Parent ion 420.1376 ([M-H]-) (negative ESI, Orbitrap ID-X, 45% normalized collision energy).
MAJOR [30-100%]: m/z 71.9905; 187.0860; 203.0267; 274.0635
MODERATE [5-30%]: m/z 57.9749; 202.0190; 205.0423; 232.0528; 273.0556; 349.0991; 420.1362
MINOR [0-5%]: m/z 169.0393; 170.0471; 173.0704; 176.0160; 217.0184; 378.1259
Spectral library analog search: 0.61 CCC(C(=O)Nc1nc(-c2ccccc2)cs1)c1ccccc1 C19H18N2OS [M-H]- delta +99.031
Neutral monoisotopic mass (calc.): 421.1460
Chemical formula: C23H23N3O3S
Which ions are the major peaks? 378.1259 C21H20N3O2S-, 202.0190 C10H6N2OS-, 176.0160 C9H6NOS-
From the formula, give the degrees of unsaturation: 14
Based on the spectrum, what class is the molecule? Organoheterocyclic compounds > Benzoxazines > Benzoxazinones
Compound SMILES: CCN1C(=O)COc2ccc(-c3csc(NC(=O)CCc4ccc(C)cc4)n3)cc21
